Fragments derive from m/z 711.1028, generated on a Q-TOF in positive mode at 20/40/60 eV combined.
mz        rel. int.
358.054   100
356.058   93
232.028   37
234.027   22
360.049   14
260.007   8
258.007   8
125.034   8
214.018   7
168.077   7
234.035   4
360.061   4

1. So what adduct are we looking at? [2M+H]+
2. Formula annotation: C15H15Cl2N3O3
3. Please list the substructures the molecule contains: urea, benzene ring, morpholine, aryl chloride
4. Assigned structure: Cc1cc(NC(=O)N2CCOC(c3ccc(Cl)c(Cl)c3)C2)no1
